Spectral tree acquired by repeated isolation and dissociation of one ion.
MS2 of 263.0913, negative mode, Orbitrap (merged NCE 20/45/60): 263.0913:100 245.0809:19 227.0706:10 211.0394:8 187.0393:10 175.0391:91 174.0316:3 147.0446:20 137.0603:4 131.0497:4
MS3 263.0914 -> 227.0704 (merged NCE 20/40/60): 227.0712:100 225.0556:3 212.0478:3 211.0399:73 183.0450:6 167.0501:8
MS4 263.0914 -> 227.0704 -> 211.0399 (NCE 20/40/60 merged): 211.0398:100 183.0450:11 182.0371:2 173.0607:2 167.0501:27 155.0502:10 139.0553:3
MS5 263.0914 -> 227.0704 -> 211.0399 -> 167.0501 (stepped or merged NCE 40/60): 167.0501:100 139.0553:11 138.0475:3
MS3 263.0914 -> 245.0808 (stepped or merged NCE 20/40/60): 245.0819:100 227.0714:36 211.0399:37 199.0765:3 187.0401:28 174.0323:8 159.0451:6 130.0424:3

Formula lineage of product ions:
C14H15O5- -(H4O2)-> C14H11O3- -(CH4)-> C13H7O3- -(CO2)-> C12H7O-
C14H15O5- -(H2O)-> C14H13O4-
adduct	[M-H]-
formula	C14H16O5
name	(+)-Peusedanol
smiles	CC(C)(O)C(O)Cc1cc2ccc(=O)oc2cc1O
reported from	Peucedanum japonicum
